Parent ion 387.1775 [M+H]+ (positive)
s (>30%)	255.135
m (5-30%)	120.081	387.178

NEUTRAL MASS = 386.1703
FORMULA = C18H22N6O4
FRAGMENTS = 255.135 C13H15N6+, 120.081 C8H10N+
NEUTRAL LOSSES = C5H8O4 (an anhydropentose) to 255.135
CLASS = Nucleosides, nucleotides, and analogues > Purine nucleosides
GROUPS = alcohol, aniline nitrogen, benzene ring, imidazole, pyrimidine
SMILES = Nc1ccc(CCNc2ncnc3c2ncn3C2OC(CO)C(O)C2O)cc1
NAME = APNEA
INSTRUMENT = Orbitrap ID-X
COLLISION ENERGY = 20% (normalized)
